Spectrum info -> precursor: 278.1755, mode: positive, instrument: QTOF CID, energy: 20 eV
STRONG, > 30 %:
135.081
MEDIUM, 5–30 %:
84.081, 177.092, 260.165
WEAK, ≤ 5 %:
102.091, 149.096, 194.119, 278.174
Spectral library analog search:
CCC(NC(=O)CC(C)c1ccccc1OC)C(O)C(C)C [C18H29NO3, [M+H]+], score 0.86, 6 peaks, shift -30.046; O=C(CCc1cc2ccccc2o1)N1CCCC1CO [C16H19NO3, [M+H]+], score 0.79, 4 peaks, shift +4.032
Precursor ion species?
[M+H]+
Candidate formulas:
C16H23NO3 (+1.6 ppm), C10H24N5O2P (+5.3 ppm), C14H20FN5 (-7.4 ppm); 8 CHNOPSFCl formulas within 10 ppm
What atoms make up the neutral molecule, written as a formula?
C16H23NO3
Neutral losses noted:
H2O (water) to 260.165
Can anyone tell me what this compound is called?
3-(2-methoxyphenyl)-N-[(1r,3s)-3-hydroxy-3-methylcyclobutyl]butanamide
What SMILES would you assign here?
COc1ccccc1C(C)CC(=O)NC1CC(C)(O)C1
